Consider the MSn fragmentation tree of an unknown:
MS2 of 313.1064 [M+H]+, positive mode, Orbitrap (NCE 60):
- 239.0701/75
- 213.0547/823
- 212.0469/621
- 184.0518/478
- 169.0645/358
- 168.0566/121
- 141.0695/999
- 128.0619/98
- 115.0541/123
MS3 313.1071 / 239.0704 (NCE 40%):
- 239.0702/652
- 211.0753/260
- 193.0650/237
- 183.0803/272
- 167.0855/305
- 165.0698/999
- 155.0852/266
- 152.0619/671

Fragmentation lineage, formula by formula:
C18H17O5+, minus C3H6O2 gives C15H11O3+
{"formula": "C18H16O5", "smiles": "CCOC(=O)C(C)Oc1ccc2c(c1)oc(=O)c1ccccc12"}
